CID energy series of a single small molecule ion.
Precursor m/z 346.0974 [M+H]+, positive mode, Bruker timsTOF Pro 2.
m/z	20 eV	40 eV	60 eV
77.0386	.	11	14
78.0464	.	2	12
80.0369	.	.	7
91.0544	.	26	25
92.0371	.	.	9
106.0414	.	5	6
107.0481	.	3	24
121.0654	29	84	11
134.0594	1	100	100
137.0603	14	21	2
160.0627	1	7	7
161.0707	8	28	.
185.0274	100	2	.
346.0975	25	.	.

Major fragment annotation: 185.0274 C8H9O3S+; 121.0654 C8H9O+; 107.0481 C7H7O+; 91.0544 C7H7+; 78.0464 C6H6+; 77.0386 C6H5+. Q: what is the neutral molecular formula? C15H15N5O3S. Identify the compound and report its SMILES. COc1ccc(S(=O)(=O)Nc2cccnc2-n2cncn2)c(C)c1.
